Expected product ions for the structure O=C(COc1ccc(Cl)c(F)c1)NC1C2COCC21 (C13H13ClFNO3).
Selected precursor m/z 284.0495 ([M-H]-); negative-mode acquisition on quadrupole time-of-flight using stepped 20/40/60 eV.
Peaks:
mass <- c(89.004, 144.986, 196.034, 226.045)
RelativeIntensity <- c(3, 100, 49, 10)
Ion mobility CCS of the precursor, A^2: 165.2
